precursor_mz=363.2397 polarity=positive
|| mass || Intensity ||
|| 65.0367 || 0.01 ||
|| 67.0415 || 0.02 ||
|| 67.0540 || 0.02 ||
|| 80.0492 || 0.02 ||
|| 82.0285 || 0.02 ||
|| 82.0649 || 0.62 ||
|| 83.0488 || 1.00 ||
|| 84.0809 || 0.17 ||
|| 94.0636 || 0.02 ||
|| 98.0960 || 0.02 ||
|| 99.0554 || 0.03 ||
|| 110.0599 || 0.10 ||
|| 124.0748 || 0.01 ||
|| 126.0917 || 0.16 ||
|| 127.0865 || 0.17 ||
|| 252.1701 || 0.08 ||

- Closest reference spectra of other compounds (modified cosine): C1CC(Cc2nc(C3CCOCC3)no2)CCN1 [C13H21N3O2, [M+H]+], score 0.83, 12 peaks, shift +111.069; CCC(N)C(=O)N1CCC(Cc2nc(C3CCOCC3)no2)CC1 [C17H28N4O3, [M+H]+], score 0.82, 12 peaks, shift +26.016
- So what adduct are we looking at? [M+H]+
- Formula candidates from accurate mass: C19H30N4O3 (+1.7 ppm), C16H34N4O3S (-7.6 ppm), C19H35FO3S (+9.2 ppm), C24H30N2O (-9.4 ppm); 22 CHNOPSFCl formulas within 10 ppm
- What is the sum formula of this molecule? C19H30N4O3
- Which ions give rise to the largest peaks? 84.0809 C5H10N+, 83.0488 C5H7O+, 82.0649 C5H8N+
- What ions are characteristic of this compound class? 84.0809 = tetrahydropyridinium (piperidine type)
- What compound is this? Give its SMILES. C1(C)(C)CNC1C(=O)N1CCC(Cc2nc(C3CCOCC3)no2)CC1
- Instrument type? Bruker timsTOF Pro 2
- CE: 60 eV
- Collision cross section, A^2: 182.3
